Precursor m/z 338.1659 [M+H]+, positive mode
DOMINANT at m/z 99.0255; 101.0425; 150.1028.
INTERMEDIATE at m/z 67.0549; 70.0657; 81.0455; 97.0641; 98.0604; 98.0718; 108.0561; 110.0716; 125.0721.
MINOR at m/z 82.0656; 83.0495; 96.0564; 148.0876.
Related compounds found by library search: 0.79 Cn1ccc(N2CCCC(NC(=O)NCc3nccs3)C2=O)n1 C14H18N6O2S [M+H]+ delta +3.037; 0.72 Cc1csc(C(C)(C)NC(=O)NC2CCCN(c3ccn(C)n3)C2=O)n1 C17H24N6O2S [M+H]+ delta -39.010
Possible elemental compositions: C15H23N5O2S (+4.1 ppm), C12H19N9O3 (-7.3 ppm), C14H22F3N3O3 (-8.0 ppm); 37 CHNOPSFCl formulas within 10 ppm
Candidate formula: C15H23N5O2S
Elemental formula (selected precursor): C15H24N5O2S+
Which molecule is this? 1-[1-(1-methyl-1H-pyrazol-3-yl)-2-oxopiperidin-3-yl]-3-[(thiolan-3-yl)methyl]urea
Proposed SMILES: Cn1ccc(N2CCCC(NC(=O)NCC3CCSC3)C2=O)n1
MS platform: Bruker timsTOF Pro 2
Collision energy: 60 eV
